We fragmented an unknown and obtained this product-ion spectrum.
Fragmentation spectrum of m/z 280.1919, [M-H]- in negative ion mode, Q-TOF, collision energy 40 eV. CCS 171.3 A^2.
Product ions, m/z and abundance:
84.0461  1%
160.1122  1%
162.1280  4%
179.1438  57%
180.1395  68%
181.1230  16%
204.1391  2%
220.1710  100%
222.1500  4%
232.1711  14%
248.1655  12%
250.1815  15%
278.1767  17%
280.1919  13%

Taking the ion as [M-H]-, the neutral mass is 280.1919 + 1.0073 = 281.1992 Da.
Candidates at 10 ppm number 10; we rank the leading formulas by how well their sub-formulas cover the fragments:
C16H27NO3 +0.3 ppm, 98%
C10H28N5O2P +4.0 ppm, 88%
C9H24FN7O2 +5.8 ppm, 81%
C11H28ClN5O +3.3 ppm, 53%
Selected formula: C16H27NO3 (error +0.3 ppm, RDBE 4).
Fragment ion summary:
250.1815 C15H24NO2-, loss of formaldehyde (CH2O)
232.1711 C15H22NO-, loss of CH4O2
220.1710 C14H22NO-, loss of C2H4O2
181.1230 C11H17O2-, loss of C5H9NO
180.1395 C11H18NO-, loss of C5H8O2
Fragment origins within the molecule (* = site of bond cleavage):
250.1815 *C1(NC(=O)C2CCCC3CCCCC32)CCOC1
180.1395 *NC(=O)C1CCCC2CCCCC21
Output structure O=C(NC1(CO)CCOC1)C1CCCC2CCCCC21, formula C16H27NO3.
